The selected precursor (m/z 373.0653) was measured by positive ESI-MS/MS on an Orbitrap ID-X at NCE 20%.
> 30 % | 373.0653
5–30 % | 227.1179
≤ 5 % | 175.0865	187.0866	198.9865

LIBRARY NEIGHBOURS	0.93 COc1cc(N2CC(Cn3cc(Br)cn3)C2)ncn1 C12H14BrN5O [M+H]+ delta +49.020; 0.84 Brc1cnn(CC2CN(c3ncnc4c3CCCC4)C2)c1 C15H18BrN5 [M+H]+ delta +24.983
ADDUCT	[M+H]+
FORMULA	C17H17BrN4O
FRAGMENTS	227.1179 C14H15N2O+
SMILES	COc1ccc2nccc(N3CC(Cn4cc(Br)cn4)C3)c2c1
